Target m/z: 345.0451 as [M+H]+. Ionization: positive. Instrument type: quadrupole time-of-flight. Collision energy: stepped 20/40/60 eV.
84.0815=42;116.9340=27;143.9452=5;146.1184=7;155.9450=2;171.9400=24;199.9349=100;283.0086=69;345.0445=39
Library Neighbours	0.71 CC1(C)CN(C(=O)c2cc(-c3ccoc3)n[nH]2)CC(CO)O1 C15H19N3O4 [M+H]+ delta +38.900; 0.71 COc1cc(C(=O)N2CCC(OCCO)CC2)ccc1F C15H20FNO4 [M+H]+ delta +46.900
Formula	C13H17BrN2O4
Rdbe	6
Smiles	O=C(c1c[nH]c(=O)c(Br)c1)N1CCCC(OCCO)C1
